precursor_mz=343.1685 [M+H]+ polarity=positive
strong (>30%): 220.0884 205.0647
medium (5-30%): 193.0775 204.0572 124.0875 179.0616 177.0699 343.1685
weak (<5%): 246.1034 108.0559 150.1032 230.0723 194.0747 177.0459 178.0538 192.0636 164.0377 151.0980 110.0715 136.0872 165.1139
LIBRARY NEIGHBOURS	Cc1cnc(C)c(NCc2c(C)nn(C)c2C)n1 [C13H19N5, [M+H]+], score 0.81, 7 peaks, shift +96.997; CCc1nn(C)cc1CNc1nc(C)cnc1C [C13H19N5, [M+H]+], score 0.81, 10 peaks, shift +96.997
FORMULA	C17H19FN6O
PRECURSOR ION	C17H20FN6O+
GROUPS	methoxy, benzene ring, piperazine, pyrazole, pyrimidine, aryl fluoride
SMILES	COc1cc2c(N3CCN(c4cc(C)[nH]n4)CC3)ncnc2cc1F
INSTRUMENT	Bruker timsTOF Pro 2
COLLISION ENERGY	40 eV
CCS	182.6
